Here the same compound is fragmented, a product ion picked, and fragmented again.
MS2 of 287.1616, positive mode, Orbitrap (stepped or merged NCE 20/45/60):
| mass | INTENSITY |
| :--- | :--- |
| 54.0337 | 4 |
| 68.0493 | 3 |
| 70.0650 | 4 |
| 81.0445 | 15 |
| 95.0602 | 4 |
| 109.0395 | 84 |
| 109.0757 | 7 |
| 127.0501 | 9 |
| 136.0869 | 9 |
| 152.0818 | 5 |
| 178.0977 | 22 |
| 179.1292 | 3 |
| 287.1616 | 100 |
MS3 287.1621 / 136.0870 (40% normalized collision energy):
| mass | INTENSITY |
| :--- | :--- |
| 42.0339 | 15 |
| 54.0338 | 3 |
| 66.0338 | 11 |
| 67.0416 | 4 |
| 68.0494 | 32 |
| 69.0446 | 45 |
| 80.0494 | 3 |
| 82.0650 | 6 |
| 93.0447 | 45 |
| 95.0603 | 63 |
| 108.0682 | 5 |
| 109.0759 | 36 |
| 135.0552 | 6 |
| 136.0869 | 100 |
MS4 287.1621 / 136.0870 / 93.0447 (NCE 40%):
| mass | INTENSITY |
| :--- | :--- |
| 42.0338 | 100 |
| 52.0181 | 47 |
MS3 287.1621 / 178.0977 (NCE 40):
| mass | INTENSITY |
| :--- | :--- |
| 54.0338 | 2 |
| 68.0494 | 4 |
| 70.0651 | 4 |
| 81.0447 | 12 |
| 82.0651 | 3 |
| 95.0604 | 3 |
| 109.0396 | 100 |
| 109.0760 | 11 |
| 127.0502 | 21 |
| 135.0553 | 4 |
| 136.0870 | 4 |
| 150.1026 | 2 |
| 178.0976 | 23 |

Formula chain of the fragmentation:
C14H19N6O+, minus C7H9N3O gives C7H10N3+, minus C2H5N gives C5H5N2+
C14H19N6O+, minus C5H7N3 gives C9H12N3O+
Q: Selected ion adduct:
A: [M+H]+
Q: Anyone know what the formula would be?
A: C14H18N6O
Q: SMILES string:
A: Cc1nccc(N2CCN(C(=O)c3cncn3C)CC2)n1
